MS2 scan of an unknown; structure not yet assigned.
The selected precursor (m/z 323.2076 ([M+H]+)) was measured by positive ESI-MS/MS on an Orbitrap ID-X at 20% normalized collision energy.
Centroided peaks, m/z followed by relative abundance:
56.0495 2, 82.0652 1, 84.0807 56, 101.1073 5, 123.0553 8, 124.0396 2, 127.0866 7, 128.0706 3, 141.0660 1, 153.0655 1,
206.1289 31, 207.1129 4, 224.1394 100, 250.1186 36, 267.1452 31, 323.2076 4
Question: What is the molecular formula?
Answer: C16H26N4O3
Question: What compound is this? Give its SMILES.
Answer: C1CN(C(=O)NC(C)(C)C)CCC1NC(=O)Cc1cc(C)on1
